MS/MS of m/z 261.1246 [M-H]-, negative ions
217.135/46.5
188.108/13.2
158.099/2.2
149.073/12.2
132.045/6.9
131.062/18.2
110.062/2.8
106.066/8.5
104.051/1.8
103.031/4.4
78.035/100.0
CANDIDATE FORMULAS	C14H18N2O3 (+0.5 ppm), C11H19FN2O4 (-3.8 ppm), C8H19N6O2P (+4.4 ppm); 14 CHNOPSFCl formulas within 10 ppm
FORMULA	C14H18N2O3
FRAGMENTS	217.135 C13H17N2O-; 131.062 C8H7N2-; 78.035 C5H4N-
RDBE	7
SMILES	CCc1cccnc1C(=O)N1CC(C)C(C(=O)O)C1
INSTRUMENT	Bruker timsTOF Pro 2
COLLISION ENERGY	40 eV
CCS	165.5
